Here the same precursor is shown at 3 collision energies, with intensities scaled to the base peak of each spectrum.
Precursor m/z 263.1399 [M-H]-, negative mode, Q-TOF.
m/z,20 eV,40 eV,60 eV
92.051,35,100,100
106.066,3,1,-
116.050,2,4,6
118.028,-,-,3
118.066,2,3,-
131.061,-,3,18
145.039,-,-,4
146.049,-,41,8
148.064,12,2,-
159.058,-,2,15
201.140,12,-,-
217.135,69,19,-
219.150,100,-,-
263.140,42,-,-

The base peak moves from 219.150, C13H19N2O-, at the lowest energy to 92.051, C6H6N-, at the highest.
FORMULA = C14H20N2O3
SMILES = Cc1ccc(C(=O)N(CC(=O)O)CC(C)(C)C)cn1
